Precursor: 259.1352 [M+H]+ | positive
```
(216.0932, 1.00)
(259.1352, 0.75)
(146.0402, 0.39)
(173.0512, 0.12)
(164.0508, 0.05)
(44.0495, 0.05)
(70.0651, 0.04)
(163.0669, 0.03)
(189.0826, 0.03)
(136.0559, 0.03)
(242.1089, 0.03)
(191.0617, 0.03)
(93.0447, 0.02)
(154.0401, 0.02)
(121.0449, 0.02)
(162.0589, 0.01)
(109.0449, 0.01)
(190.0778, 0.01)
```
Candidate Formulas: C14H15FN4 (-0.6 ppm), C6H19FN6O2S (+1.9 ppm), C13H22O3S (-4.0 ppm); 5 CHNOPSFCl formulas within 5 ppm
Formula: C14H15FN4
Groups: secondary amine, benzene ring, piperazine, aryl fluoride
Smiles: Fc1ccc(-c2cncc(N3CCNCC3)n2)cc1
Instrument: Orbitrap ID-X
Collision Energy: NCE 20/30/60 merged
